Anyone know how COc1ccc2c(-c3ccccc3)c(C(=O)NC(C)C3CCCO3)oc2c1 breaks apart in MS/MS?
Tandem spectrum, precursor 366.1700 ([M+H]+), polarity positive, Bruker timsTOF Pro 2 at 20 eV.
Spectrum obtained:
99.081 , 5 <C6H11O+> / 142.087 , 5 <C7H12NO2+> / 225.092 , 6 <C15H13O2+> / 251.071 , 100 <C16H11O3+> / 268.097 , 6 <C16H14NO3+> / 366.171 , 93 <C22H24NO4+>
CCS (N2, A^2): 189.5
